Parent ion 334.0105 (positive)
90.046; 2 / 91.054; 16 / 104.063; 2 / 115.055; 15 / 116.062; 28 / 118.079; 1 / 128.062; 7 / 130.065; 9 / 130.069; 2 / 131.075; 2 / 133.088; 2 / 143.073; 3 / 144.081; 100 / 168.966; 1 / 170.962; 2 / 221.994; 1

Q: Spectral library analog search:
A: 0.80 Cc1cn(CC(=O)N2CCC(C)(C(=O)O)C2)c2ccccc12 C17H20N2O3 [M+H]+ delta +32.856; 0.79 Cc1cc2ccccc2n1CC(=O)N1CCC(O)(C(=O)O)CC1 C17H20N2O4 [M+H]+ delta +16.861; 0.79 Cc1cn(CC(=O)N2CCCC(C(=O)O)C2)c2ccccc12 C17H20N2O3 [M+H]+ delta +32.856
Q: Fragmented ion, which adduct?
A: [M+H]+
Q: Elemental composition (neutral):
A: C12H16BrNO3S
Q: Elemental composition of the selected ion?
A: C12H17BrNO3S+
Q: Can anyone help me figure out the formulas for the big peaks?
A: 144.081 C10H10N+, 116.062 C9H8+, 91.054 C7H7+
Q: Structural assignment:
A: c1cc(Br)ccc1C1OCCN(S(C)(=O)=O)C1C
Q: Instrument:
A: Bruker timsTOF Pro 2
Q: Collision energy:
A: 60 eV
Q: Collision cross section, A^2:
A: 165.4
